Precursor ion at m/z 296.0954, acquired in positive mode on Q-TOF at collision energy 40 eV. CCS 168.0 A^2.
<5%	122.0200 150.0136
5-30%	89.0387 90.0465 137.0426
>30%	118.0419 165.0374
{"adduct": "[M+H]+", "neutral_mass": "295.0878", "precursor_ion": "C14H18NO4S+", "fragments": "165.0374 C9H9OS+, 137.0426 C8H9S+, 118.0419 C8H6O+, 90.0465 C7H6+, 89.0387 C7H5+", "formula": "C14H17NO4S", "rdbe": "7", "groups": "carboxylic acid, amide, thioether, benzene ring, morpholine", "smiles": "CSCc1ccc(C(=O)N2CCOC(C(=O)O)C2)cc1"}
